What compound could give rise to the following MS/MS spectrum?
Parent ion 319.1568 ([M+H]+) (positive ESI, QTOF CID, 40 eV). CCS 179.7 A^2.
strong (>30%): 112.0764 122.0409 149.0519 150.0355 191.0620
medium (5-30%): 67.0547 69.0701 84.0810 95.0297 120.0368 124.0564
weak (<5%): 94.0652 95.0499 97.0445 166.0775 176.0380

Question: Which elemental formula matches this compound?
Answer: C16H19FN4O2
Question: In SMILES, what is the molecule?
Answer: O=C(NC(c1noc(C)n1)c1ccccc1F)C1CCC(N)C1
